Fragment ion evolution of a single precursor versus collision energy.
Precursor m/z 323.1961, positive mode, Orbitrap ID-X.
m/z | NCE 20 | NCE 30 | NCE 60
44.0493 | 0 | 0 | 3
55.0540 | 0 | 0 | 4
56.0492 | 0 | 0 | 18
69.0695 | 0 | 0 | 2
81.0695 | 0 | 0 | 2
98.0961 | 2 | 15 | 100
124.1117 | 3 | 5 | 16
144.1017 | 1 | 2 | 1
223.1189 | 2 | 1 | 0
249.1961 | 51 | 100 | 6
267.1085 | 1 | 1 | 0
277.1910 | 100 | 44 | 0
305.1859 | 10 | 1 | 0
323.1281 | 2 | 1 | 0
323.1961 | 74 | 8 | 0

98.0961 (C6H12N+) becomes the base peak at high energy, while 277.1910 (C16H25N2O2+) holds that role at low energy.
adduct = [M+H]+
fragments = 305.1859 C17H25N2O3+; 277.1910 C16H25N2O2+; 249.1961 C15H25N2O+; 124.1117 C8H14N+; 98.0961 C6H12N+; 56.0492 C3H6N+
formula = C17H26N2O4
smiles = CCCC(C(=O)O)N1C(=O)C2CC3CCCCC3N2C(=O)C1C
name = Perindoprilat Lactam A
